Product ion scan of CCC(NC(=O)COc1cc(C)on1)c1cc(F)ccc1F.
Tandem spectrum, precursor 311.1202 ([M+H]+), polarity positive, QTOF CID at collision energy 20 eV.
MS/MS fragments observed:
85.028/2  100.040/3  112.040/36  127.036/79  140.035/100  155.067/48  157.061/64  311.121/3
Collision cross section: 171.2
